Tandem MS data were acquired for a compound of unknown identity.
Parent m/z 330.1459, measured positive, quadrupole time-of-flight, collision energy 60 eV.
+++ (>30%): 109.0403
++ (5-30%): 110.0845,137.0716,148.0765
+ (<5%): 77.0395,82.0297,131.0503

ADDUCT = [M+H]+
NEUTRAL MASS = 329.1376
PRECURSOR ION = C17H20N3O4+
FRAGMENTS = 148.0765 C9H10NO+, 137.0716 C7H9N2O+, 131.0503 C9H7O+, 110.0845 C6H10N2+, 109.0403 C5H5N2O+
FORMULA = C17H19N3O4
RDBE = 10
GROUPS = carboxylic acid; amide; benzene ring; pyrazole
SMILES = CCn1cc(C(=O)N2CCOc3ccccc3C2C(=O)O)c(C)n1
